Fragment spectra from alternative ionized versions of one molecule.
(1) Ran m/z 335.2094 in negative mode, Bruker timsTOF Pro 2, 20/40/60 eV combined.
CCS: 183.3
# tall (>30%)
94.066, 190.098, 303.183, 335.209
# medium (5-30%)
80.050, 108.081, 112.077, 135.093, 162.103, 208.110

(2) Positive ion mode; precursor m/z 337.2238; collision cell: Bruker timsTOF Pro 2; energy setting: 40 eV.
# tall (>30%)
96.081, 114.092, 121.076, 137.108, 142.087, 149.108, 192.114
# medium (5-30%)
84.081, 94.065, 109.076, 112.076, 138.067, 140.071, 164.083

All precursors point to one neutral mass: 336.2167 from 335.2094 as [M-H]-; 336.2165 from 337.2238 as [M+H]+.
1. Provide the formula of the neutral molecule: C17H28N4O3
2. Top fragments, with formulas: from the [M-H]- precursor, 303.183 C16H23N4O2-; 190.098 C10H12N3O-; 162.103 C9H12N3-; 135.093 C8H11N2-; 94.066 C6H8N-
3. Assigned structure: c1(CNC(=O)N2CCCC(CO)(OC)C2)c(C2CCC2)cnn1C
